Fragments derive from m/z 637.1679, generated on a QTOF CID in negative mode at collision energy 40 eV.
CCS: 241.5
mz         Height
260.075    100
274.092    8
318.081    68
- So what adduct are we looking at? [2M-H]-
- Neutral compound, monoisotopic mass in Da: 319.0878
- So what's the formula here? C16H17NO4S
- What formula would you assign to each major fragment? 318.081 C16H16NO4S-, 260.075 C14H14NO2S-
- Can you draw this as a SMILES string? Cc1scc(C(=O)NCc2cccc(OCC(=O)O)c2)c1C
